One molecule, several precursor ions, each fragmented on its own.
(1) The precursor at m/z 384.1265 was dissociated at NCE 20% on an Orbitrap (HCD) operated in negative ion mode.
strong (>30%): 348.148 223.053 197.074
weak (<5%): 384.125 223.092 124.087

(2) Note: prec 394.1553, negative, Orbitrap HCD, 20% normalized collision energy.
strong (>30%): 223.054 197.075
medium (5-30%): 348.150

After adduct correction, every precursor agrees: 349.1571 from 384.1265 as [M+Cl]-; 349.1571 from 394.1553 as [M+HCOO]-.
- Candidate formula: C16H23N5O2S
- Which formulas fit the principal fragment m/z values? from the [M+HCOO]- precursor, 348.150 C16H22N5O2S-; 223.054 C10H11N2O2S-; 197.075 C9H13N2OS-
- Connectivity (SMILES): c1ccsc1CNC(=O)C(CC)NC(=O)Nc1ccnn1CCC
